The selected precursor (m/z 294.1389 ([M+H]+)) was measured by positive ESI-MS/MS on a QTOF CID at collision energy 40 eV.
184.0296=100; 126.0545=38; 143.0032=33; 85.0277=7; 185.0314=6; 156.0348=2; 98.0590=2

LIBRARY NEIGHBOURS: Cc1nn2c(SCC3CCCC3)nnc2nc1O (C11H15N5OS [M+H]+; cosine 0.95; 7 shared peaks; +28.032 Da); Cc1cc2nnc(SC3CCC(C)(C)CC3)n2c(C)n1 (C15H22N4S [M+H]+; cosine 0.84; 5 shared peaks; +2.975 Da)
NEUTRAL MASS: 293.1310
CANDIDATE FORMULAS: C14H25Cl2NO (+1.0 ppm), C10H20FN5O2S (-1.9 ppm), C13H19N5OS (+2.0 ppm), C12H24ClN3OS (-4.2 ppm), C14H20N3O2P (+7.9 ppm); 22 CHNOPSFCl formulas within 10 ppm
FORMULA: C13H19N5OS
FRAGMENTS: 184.0296 C5H6N5OS+
RDBE: 7
NAME: 3-[(cycloheptylmethyl)sulfanyl]-6-methyl-[1,2,4]triazolo[4,3-b][1,2,4]triazin-7-ol
SMILES: Cc1nn2c(SCC3CCCCCC3)nnc2nc1O
